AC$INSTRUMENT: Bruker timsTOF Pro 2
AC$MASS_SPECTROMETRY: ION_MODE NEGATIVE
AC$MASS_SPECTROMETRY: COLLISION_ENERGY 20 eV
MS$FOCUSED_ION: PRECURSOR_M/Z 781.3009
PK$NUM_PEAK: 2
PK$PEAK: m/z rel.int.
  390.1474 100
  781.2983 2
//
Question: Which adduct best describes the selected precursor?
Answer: [2M-H]-
Question: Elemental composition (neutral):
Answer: C19H22FN3O5
Question: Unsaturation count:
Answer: 10
